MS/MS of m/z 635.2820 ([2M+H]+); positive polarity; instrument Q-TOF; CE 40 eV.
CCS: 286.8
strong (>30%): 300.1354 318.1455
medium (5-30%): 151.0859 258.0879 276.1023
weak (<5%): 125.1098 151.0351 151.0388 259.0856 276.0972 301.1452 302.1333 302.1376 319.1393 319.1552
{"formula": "C16H19N3O4", "fragments": "318.1455 C16H20N3O4+, 300.1354 C16H18N3O3+, 258.0879 C13H12N3O3+, 151.0859 C8H11N2O+", "groups": "carboxylic acid; amide; methoxy; benzene ring; pyrazole", "smiles": "COc1cc(NC(=O)c2cn(C(C)C)nc2C)ccc1C(=O)O", "name": "2-methoxy-4-[3-methyl-1-(propan-2-yl)-1H-pyrazole-4-amido]benzoic acid"}
